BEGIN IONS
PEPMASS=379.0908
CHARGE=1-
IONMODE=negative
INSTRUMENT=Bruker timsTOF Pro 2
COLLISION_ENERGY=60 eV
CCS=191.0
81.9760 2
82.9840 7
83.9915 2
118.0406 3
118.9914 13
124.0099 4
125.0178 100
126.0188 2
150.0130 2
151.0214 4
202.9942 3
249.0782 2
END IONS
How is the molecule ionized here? [M-H]-
If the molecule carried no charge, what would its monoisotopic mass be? 380.0977
Looking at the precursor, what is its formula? C16H19N4O3S2-
Assign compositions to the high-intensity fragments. 202.9942 C6H7N2O2S2-, 125.0178 C5H5N2S-, 124.0099 C5H4N2S-, 82.9840 C3HNS-
State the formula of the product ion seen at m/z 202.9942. C6H7N2O2S2-
What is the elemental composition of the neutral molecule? C16H20N4O3S2
Enter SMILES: CN(C)c1cccc(C(=O)N2CCc3nc(NS(C)(=O)=O)sc3C2)c1
